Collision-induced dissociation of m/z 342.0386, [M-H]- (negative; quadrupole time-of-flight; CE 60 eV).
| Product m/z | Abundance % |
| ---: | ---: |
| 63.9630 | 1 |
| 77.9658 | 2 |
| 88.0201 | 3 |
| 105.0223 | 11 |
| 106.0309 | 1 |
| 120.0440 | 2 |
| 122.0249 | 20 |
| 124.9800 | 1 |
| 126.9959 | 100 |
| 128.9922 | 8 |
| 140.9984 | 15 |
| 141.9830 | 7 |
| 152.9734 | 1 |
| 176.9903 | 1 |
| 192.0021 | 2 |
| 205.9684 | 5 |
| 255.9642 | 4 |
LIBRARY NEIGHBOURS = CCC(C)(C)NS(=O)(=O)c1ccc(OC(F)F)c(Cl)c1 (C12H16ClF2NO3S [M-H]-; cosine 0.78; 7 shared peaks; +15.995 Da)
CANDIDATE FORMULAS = C12H16ClF2NO4S (+0.6 ppm), C8H15ClFN7OS2 (+2.0 ppm), C11H11F2N7S2 (-7.8 ppm); 115 CHNOPSFCl formulas within 10 ppm
FORMULA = C12H16ClF2NO4S
GROUPS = alcohol, sulfonamide, benzene ring, aryl chloride
SMILES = C(O)(CCC)CNS(=O)(=O)c1ccc(OC(F)F)c(Cl)c1
